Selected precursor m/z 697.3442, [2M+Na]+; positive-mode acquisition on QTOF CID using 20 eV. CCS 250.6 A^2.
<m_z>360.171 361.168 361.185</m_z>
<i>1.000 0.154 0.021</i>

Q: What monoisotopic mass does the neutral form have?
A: 337.1790
Q: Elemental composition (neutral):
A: C20H23N3O2
